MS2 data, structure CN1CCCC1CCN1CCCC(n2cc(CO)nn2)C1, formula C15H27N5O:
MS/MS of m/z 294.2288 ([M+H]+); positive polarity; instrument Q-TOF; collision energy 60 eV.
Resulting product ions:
S (over 30%):
84.0816 112.1127
M (5 to 30%):
70.0659 80.0505 82.0659 96.0817 98.0972 110.0973
W (up to 5%):
94.0661 97.0895
